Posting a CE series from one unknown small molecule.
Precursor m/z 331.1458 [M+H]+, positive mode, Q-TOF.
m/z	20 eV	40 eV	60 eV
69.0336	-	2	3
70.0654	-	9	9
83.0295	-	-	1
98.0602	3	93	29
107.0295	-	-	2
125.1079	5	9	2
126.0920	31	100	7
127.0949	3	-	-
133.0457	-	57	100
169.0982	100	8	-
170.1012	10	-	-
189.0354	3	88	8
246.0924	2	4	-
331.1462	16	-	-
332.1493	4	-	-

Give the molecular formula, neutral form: C18H19FN2O3. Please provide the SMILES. O=C(NCCCN1CCCC1=O)c1ccc(-c2ccc(F)cc2)o1.
